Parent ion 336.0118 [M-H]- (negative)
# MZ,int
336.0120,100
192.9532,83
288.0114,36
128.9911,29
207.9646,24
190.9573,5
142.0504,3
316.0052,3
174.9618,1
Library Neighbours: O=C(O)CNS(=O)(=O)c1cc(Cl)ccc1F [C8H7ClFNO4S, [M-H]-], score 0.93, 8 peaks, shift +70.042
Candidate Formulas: C9H7F3N5O4P (+0.9 ppm), C12H13ClFNO5S (+1.1 ppm), C11H11ClF2N3O3P (-1.1 ppm), C8H12ClN7O2S2 (+2.5 ppm); 101 CHNOPSFCl formulas within 10 ppm
Formula: C12H13ClFNO5S
Smiles: O=C(O)C(NS(=O)(=O)c1cccc(Cl)c1F)C1CCOC1
Instrument: Bruker timsTOF Pro 2
Collision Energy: 20 eV
Ccs: 166.5
